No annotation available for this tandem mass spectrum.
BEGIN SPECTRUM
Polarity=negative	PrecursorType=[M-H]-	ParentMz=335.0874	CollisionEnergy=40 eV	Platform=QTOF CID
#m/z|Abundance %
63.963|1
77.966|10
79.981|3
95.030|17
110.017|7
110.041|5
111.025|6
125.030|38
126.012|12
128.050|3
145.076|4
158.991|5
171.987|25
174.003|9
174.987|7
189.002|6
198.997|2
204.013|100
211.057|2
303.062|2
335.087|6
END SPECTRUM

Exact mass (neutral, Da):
336.0944
Precursor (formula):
C16H16FN2O3S-
Major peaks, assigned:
204.013 C7H7FNO3S-; 174.987 C6H4FO3S-; 174.003 C6H5FNO2S-; 171.987 C6H3FNO2S-; 111.025 C6H4FO-; 110.017 C6H3FO-; 95.030 C6H4F-; 77.966 NO2S-
What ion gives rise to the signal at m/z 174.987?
C6H4FO3S-
Neutral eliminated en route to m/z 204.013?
C9H9N
Anyone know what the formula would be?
C16H17FN2O3S
RDBE:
9
Which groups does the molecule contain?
methoxy, primary amine, sulfonamide, benzene ring, aryl fluoride
Assigned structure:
COc1cc(F)ccc1S(=O)(=O)NC1Cc2ccccc2C1N
